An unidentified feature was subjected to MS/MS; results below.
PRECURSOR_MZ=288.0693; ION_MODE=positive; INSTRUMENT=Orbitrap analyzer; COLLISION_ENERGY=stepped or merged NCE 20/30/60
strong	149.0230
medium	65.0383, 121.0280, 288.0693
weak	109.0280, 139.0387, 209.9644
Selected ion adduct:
[M+H-H2O]+
Neutral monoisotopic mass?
305.0722
m/z 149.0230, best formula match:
C8H5O3+
State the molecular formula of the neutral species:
C15H15NO4S
Determine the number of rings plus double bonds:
9
Enter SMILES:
c12ccc(C(=O)NCC(C)(O)c3cccs3)cc1OCO2
